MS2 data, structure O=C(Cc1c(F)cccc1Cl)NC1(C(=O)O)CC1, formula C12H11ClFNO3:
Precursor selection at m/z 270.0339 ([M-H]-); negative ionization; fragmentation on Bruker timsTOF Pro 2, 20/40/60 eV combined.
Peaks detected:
100.0401=100.0 [C4H6NO2-] | 166.0063=17.0 [C8H5ClNO-] | 168.9856=2.2 [C8H3ClFO-] | 206.0367=9.6 [C11H9ClNO-] | 250.0282=5.7 [C12H9ClNO3-] | 270.0351=7.8 [C12H10ClFNO3-]
CCS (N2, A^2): 170.1
